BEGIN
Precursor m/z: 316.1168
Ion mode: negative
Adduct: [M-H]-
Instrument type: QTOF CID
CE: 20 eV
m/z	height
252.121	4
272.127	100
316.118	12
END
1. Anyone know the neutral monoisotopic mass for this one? 317.1239
2. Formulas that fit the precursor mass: C15H18F3NO3 (+0.6 ppm), C21H19NS (+0.8 ppm), C9H21ClFN5O4 (-8.0 ppm), C13H17F6NO (+8.3 ppm); 45 CHNOPSFCl formulas within 10 ppm
3. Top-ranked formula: C15H18F3NO3
4. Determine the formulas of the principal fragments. 272.127 C14H17F3NO-
5. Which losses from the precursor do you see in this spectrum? CO2 (carbon dioxide) to 272.127
6. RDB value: 6
7. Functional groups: carboxylic acid; tertiary amine; piperidine; furan; trifluoromethyl
8. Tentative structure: O=C(O)c1ccc(CN2CCC(C(F)(F)F)C3(CCC3)C2)o1
